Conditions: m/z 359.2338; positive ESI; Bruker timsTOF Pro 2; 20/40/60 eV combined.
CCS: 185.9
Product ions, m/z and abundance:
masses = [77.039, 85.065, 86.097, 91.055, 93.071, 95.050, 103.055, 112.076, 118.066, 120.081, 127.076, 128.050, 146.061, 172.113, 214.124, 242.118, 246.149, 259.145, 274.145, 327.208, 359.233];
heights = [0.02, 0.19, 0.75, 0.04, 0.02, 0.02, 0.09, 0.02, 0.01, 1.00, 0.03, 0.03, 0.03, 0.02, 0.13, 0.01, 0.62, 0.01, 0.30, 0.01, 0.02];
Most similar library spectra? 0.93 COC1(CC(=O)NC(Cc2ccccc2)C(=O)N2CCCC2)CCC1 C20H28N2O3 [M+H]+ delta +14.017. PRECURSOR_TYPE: [M+H]+. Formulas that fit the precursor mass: C21H30N2O3 (+2.5 ppm), C20H35ClO3 (-2.6 ppm), C10H30N8O6 (-6.4 ppm); 29 CHNOPSFCl formulas within 10 ppm. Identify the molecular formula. C21H30N2O3. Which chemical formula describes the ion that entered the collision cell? C21H31N2O3+. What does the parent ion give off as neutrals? C5H11N (piperidine) to 274.145. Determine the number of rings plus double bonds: 8. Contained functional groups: amide, methoxy, benzene ring, piperidine. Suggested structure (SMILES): COC1(CC(=O)NC(Cc2ccccc2)C(=O)N2CCCCC2)CCC1.
